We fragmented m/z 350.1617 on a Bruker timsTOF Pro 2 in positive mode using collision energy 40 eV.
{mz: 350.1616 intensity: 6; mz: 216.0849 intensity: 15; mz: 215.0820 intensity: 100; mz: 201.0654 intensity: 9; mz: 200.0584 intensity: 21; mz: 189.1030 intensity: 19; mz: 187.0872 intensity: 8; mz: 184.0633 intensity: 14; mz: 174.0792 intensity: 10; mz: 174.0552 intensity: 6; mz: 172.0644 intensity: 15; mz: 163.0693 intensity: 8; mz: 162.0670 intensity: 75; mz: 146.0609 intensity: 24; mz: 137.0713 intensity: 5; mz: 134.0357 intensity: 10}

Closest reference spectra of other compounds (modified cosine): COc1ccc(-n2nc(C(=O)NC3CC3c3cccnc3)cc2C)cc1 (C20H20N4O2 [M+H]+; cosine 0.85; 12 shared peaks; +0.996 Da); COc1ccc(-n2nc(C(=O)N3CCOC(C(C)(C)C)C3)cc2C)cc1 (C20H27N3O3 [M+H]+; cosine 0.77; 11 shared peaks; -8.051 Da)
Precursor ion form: [M+H]+
Possible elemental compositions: C13H25Cl2N7 (-1.2 ppm), C19H19N5O2 (+1.6 ppm), C9H25FN5O6P (+5.1 ppm), C14H25FN3O4P (-6.4 ppm); 55 CHNOPSFCl formulas within 10 ppm
Determine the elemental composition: C19H19N5O2
Annotate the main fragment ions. 215.0820 C12H11N2O2+, 200.0584 C9H6N5O+, 189.1030 C11H13N2O+, 187.0872 C11H11N2O+, 184.0633 C9H6N5+, 174.0792 C8H8N5+, 162.0670 C8H8N3O+, 134.0357 C6H4N3O+
List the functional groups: amide; methoxy; benzene ring; pyrazole; pyrimidine
Q: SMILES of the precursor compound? COc1ccc(-n2nc(C(=O)Nc3cnc(C4CC4)nc3)cc2C)cc1
Identify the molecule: N-(2-cyclopropylpyrimidin-5-yl)-1-(4-methoxyphenyl)-5-methyl-1H-pyrazole-3-carboxamide
